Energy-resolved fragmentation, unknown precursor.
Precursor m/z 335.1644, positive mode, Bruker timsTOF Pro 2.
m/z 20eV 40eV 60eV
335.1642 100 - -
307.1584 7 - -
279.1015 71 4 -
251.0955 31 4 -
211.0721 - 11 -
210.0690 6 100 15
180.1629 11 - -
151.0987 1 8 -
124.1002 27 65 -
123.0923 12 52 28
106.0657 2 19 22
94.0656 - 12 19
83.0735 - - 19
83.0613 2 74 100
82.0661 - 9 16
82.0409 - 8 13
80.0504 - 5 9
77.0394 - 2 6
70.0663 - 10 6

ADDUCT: [M+H]+
FORMULA: C17H23ClN4O
SMILES: CC(C)(C)n1cc(CN2CCC(Oc3ccccc3Cl)C2)nn1
NAME: 1-tert-butyl-4-{[3-(2-chlorophenoxy)pyrrolidin-1-yl]methyl}-1H-1,2,3-triazole
